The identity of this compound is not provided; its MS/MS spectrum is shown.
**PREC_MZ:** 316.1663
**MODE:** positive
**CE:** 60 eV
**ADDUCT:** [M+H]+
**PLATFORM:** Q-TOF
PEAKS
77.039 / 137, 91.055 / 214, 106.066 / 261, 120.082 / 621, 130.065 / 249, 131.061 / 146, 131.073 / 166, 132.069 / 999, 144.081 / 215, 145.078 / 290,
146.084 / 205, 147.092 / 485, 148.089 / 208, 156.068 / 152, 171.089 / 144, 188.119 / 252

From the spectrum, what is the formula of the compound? C17H21N3O3. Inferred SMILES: Cc1cc(NC(=O)C2OCCOC2C)n(-c2ccccc2C)n1.
